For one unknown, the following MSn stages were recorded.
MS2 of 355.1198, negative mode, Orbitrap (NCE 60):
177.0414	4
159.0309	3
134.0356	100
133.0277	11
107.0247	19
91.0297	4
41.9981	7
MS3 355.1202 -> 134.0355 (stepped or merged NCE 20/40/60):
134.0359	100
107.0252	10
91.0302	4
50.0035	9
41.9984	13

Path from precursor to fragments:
C21H15N4O2- -(C15H11NO)-> C6H4N3O-
Q: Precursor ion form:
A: [M-H]-
Q: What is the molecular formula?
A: C21H16N4O2
Q: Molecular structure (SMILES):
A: O=C(c1ccc2[nH]c(=O)[nH]c2n1)N1Cc2ccccc2-c2ccccc2C1
